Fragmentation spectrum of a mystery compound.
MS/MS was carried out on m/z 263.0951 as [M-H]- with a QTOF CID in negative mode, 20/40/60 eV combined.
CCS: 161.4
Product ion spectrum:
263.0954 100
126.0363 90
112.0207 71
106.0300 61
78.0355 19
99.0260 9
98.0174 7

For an [M-H]- ion, the uncharged species has mass 263.0951 + 1.0073 = 264.1024 Da.
Of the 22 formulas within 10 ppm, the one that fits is C12H13FN4O2 (+0.5 ppm, RDBE 8).
Top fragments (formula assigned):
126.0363 C6H5FNO-, loss of C6H7N3O
112.0207 C5H3FNO-, loss of C7H9N3O
106.0300 C6H4NO-, loss of C6H8FN3O
78.0355 C5H4N-, loss of C7H8FN3O2
Name: N-(1,3-dimethyl-1H-pyrazol-5-yl)-2-(5-fluoro-2-oxo-1,2-dihydropyridin-1-yl)acetamide; Formula: C12H13FN4O2; SMILES: Cc1cc(NC(=O)Cn2cc(F)ccc2=O)n(C)n1
